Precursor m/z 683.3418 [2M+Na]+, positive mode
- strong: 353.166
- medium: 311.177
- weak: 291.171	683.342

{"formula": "C16H24F2N2O3", "precursor_ion": "C32H48F4N4NaO6+", "instrument": "Bruker timsTOF Pro 2", "collision_energy": "stepped 20/40/60 eV", "ccs": "248.4"}
